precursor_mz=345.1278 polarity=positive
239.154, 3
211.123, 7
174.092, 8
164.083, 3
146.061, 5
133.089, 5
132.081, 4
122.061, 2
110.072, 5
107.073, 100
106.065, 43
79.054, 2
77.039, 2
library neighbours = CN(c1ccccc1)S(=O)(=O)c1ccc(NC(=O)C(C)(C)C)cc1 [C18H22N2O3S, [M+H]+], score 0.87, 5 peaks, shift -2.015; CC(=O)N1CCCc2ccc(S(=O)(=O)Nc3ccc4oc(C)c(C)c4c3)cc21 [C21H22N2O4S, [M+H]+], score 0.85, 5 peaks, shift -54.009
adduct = [M+H]+
formula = C18H20N2O3S
diagnostic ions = 77.039 = phenyl
smiles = CC(=O)N1CCCc2ccc(S(=O)(=O)Nc3ccc(C)cc3)cc21
instrument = Bruker timsTOF Pro 2
collision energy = 40 eV
ccs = 177.3
